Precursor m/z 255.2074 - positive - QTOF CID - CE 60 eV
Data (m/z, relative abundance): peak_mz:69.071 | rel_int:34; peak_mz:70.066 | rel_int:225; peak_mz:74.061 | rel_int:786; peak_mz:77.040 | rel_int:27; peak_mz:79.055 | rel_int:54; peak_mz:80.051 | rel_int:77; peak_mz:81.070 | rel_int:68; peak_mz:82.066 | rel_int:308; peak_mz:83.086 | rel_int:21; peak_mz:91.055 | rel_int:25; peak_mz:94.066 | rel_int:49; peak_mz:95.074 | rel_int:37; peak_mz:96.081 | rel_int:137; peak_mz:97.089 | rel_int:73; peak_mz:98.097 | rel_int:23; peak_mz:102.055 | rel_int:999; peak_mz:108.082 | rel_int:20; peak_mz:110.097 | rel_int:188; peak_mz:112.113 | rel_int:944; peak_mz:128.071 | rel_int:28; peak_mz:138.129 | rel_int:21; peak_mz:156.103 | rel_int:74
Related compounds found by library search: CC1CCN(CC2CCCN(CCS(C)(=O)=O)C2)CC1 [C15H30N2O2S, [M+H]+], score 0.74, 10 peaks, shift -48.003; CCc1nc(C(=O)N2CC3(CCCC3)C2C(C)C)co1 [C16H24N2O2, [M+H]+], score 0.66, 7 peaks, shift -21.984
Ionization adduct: [M+H]+
Chemical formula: C14H26N2O2
State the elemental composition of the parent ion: C14H27N2O2+
SMILES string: CC1CCN(CC2CCCN(CC(=O)O)C2)CC1
